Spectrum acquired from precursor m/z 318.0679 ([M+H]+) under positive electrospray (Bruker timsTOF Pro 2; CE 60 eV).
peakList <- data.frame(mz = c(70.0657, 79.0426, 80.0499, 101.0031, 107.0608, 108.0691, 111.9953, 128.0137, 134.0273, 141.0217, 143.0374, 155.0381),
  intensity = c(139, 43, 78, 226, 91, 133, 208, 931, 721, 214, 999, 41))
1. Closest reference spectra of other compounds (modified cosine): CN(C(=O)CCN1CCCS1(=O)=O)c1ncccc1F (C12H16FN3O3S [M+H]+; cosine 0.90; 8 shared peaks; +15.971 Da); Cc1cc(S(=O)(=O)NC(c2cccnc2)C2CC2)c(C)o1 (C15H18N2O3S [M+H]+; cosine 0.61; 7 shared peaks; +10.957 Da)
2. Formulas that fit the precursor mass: C12H16ClN3O3S (+1.7 ppm), C8H15ClF2N5O2P (-4.3 ppm), C21H7N3O (+5.4 ppm), C11H5F2N9O (+6.7 ppm), C12H19Cl2F2NS (+7.2 ppm); 67 CHNOPSFCl formulas within 10 ppm
3. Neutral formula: C12H16ClN3O3S
4. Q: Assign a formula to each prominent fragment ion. 143.0374 C6H8ClN2+, 141.0217 C6H6ClN2+, 134.0273 C4H8NO2S+, 128.0137 C8H2NO+, 111.9953 C5H3ClN+
5. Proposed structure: CN(C(=O)CCN1CCCS1(=O)=O)c1ccc(Cl)cn1
6. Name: N-(5-chloropyridin-2-yl)-3-(1,1-dioxo-1lambda6,2-thiazolidin-2-yl)-N-methylpropanamide
